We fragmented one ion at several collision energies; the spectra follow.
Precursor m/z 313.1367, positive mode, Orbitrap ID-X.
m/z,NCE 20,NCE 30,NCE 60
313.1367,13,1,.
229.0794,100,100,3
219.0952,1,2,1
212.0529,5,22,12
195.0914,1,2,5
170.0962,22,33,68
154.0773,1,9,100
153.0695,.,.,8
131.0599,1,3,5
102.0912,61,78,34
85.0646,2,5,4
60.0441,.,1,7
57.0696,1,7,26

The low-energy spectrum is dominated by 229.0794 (C13H13N2S+), the high-energy spectrum by 154.0773 (C12H10+).
Adduct: [M+H]+
Fragments: 229.0794 C13H13N2S+; 212.0529 C13H10NS+; 170.0962 C12H12N+; 154.0773 C12H10+; 102.0912 C5H12NO+; 57.0696 C4H9+
Formula: C18H20N2OS
Smiles: CC(C)CC(=O)NC(=S)Nc1ccc2c3c(cccc13)CC2
